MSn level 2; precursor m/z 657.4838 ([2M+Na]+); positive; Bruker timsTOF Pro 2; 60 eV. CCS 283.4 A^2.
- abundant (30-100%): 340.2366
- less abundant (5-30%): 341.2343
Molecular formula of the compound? C19H31N3O
What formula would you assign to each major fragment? 340.2366 C19H31N3NaO+
SMILES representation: CCN(c1ccc(C(=O)NC2(CN(C)C)CCC2)cc1)C(C)C
